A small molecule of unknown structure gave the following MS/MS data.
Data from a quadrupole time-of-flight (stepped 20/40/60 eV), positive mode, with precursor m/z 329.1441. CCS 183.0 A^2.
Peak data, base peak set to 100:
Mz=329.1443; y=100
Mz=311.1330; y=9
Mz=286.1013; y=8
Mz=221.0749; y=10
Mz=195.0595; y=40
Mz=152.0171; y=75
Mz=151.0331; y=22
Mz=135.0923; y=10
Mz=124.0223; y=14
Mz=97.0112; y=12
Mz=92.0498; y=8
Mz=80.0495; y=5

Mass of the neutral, [M+H]+ basis: 329.1441 - 1.0073 = 328.1368 Da
Within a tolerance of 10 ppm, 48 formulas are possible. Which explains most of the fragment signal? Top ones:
C14H21FN4O2S -0.3 ppm, 100%
C15H25N2O2PS -1.9 ppm, 92%
C17H20N4OS +3.2 ppm, 100%
C14H24N4OS2 -7.1 ppm, 92%
Coverage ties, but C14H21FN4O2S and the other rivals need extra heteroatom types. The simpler C17H20N4OS is right (+3.2 ppm; RDBE 10).
Given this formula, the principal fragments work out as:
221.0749 C11H13N2OS+, loss of C6H8N2
195.0595 C9H11N2OS+, loss of C8H10N2
152.0171 C7H6NOS+, loss of C10H15N3
151.0331 C7H7N2S+, loss of C10H14N2O
124.0223 C6H6NS+, loss of C11H15N3O
Annotation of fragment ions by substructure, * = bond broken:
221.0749 *CCN(CC*)C(=O)c1csc(C2CC2)n1
152.0171 *C(=O)c1csc(C2CC2)n1
124.0223 *c1csc(C2CC2)n1
Our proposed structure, O=C(c1csc(C2CC2)n1)N1CCN(Cc2ccccn2)CC1, matches the formula C17H20N4OS.
